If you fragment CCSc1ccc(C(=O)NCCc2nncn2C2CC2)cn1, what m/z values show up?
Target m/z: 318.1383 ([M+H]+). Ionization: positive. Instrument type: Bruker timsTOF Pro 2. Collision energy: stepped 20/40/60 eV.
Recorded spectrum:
small | 138.0378 [C7H8NS+],133.0530,96.0564 [C4H6N3+],77.0394
medium | 300.1288 [C15H18N5S+],105.0577,104.0501,82.9958
large | 318.1395 [C15H20N5OS+],166.0328 [C8H8NOS+],138.0014 [C6H4NOS+],136.0876 [C7H10N3+],110.0065 [C5H4NS+]
CCS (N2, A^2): 183.6
